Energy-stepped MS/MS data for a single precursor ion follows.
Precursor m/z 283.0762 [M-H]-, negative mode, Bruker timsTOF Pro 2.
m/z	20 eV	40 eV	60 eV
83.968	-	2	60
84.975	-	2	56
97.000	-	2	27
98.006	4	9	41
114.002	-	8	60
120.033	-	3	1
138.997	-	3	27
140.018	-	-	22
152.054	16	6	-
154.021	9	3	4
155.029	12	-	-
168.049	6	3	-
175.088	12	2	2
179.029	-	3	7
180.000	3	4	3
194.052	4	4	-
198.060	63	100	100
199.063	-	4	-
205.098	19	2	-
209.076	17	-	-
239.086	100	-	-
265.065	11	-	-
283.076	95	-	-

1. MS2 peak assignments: 265.065 C12H13N2O3S-; 239.086 C11H15N2O2S-; 209.076 C10H13N2OS-; 155.029 C6H7N2OS-; 140.018 C6H6NOS-; 138.997 C5H3N2OS-; 114.002 C4H4NOS-; 98.006 C4H4NS-
2. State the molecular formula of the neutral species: C12H16N2O4S
3. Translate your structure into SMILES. C1COCCC1N(CC(=O)O)C(=O)c1csc(C)n1
4. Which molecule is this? 2-[1-(2-methyl-1,3-thiazol-4-yl)-N-(oxan-4-yl)formamido]acetic acid
